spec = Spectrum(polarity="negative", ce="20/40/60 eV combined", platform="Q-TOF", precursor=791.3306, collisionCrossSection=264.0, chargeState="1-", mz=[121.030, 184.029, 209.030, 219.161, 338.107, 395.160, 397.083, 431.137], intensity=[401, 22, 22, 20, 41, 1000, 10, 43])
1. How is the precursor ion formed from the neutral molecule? [2M-H]-
2. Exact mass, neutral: 396.1685
3. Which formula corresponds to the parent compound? C22H24N2O5
4. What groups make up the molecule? amide; lactam; phenol; benzene ring
5. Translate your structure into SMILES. CCOc1ccccc1N1CC(C(=O)N2CCOc3cc(O)ccc3C2)CC1=O
